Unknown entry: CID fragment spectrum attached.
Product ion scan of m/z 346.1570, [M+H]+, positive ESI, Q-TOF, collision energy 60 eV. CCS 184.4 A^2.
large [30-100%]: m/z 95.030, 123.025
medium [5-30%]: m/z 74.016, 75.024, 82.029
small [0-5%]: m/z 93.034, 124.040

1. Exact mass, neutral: 345.1489
2. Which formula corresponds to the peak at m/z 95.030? C6H4F+
3. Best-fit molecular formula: C18H20FN3O3
4. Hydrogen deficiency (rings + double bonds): 10
5. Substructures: amide; benzene ring; piperidine; aryl fluoride
6. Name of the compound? N-[1-(2-fluorobenzoyl)piperidin-4-yl]-3,5-dimethyl-1,2-oxazole-4-carboxamide
7. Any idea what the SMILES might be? Cc1noc(C)c1C(=O)NC1CCN(C(=O)c2ccccc2F)CC1
